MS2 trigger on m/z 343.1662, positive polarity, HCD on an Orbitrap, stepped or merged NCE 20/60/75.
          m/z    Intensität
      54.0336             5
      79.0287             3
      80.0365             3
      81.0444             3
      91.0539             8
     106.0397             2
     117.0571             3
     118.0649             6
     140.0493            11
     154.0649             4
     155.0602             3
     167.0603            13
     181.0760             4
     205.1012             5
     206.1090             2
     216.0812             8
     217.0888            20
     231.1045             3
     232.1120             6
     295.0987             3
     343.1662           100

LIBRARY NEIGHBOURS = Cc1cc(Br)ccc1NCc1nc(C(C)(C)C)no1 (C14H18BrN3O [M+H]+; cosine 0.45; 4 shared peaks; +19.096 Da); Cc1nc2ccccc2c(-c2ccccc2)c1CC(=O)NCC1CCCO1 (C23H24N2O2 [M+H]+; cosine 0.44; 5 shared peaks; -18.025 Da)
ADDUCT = [M+H]+
CANDIDATE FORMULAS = C20H18N6 (-1.1 ppm), C16H29ClF2OS (-1.9 ppm), C11H24ClFN6O3 (+2.0 ppm); 27 CHNOPSFCl formulas within 5 ppm
FORMULA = C20H18N6
PRECURSOR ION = C20H19N6+
GROUPS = benzene ring
SMILES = Cc1ccc(-c2nc3c(N)nnc(N)c3nc2-c2ccc(C)cc2)cc1
